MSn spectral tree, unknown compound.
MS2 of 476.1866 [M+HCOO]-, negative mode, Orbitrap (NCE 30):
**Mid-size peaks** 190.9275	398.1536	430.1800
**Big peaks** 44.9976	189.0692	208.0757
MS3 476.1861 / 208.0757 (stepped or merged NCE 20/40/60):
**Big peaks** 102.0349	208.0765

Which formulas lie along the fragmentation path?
C23H30N3O6S-, minus C17H16O3 gives C6H14N3O3S-
formula	C22H29N3O4S
smiles	COC1(CNC(=O)NC(c2ccccc2)c2ccccc2)CCN(S(C)(=O)=O)CC1
